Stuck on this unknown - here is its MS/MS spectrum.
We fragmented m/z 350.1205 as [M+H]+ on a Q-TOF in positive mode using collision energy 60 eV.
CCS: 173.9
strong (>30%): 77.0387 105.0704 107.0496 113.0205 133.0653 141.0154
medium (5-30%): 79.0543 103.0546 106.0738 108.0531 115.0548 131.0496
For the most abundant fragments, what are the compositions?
141.0154 C7H3F2O+; 107.0496 C7H7O+; 105.0704 C8H9+
Note: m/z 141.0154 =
C7H3F2O+
Formula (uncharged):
C18H17F2NO4
Detected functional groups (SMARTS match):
ester; amide; phenol; methoxy; benzene ring; aryl fluoride
Can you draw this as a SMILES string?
COC(=O)C(CNC(=O)c1ccc(F)c(F)c1)Cc1ccc(O)cc1
Identify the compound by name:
methyl 3-[(3,4-difluorophenyl)formamido]-2-[(4-hydroxyphenyl)methyl]propanoate
